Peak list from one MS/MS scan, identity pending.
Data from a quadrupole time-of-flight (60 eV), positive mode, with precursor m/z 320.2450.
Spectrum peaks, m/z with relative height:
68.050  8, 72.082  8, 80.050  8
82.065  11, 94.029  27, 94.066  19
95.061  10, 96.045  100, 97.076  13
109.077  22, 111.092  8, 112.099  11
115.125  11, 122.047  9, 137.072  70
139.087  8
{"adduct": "[M+H]+", "fragments": "137.072 C7H9N2O+, 109.077 C6H9N2+, 94.029 C5H4NO+", "formula": "C17H29N5O", "groups": "methoxy, tertiary amine, piperazine, pyrrolidine, pyrimidine", "smiles": "CCN1CCN(C2CCN(Cc3cnc(OC)nc3C)C2)CC1"}
